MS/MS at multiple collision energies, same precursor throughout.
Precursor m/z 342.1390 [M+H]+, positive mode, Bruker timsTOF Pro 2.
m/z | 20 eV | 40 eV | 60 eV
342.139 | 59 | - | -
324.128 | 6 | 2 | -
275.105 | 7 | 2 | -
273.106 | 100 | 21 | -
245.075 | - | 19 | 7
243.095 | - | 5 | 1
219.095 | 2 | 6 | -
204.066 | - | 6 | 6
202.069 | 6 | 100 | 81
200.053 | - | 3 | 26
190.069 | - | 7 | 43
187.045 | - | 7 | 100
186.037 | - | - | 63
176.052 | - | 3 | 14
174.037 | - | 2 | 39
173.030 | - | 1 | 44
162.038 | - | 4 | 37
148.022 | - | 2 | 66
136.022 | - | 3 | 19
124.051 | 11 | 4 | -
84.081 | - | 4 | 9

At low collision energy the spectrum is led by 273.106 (C15H17N2OS+); at high energy, 187.045 (C11H9NS+) takes over.
Q: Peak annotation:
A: 273.106 C15H17N2OS+; 245.075 C13H13N2OS+; 202.069 C12H12NS+; 200.053 C12H10NS+; 190.069 C11H12NS+; 187.045 C11H9NS+; 186.037 C11H8NS+; 176.052 C10H10NS+
Q: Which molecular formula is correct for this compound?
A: C17H19N5OS
Q: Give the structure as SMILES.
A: O=C(CCn1cncn1)N1CCCC(c2nc3ccccc3s2)C1
